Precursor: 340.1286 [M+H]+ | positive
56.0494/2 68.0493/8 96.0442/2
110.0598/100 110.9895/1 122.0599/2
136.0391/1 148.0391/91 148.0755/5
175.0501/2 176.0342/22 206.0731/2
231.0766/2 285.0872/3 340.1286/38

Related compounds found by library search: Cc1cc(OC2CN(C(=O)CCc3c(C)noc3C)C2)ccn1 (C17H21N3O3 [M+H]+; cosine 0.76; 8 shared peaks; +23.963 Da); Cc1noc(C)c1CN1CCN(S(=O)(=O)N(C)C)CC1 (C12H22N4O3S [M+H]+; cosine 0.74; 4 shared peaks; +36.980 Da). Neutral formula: C18H17N3O4. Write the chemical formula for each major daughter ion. 176.0342 C9H6NO3+; 148.0755 C9H10NO+; 148.0391 C8H6NO2+; 110.0598 C6H8NO+; 68.0493 C4H6N+. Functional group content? amide, benzene ring, pyridine. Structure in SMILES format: c1cnc(C)cc1OC1CN(C(=O)Cn2c(=O)oc3ccccc32)C1. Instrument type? Orbitrap ID-X. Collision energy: NCE 30.
